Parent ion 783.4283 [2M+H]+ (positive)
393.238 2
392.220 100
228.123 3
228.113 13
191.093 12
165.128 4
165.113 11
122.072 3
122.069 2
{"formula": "C21H25N7O", "precursor_ion": "C42H51N14O2+", "smiles": "CCc1c(NC(=O)N2CCN(c3cnccn3)CC2)cnn1-c1cccc(C)c1", "instrument": "Bruker timsTOF Pro 2", "collision_energy": "20/40/60 eV combined", "ccs": "289.9"}
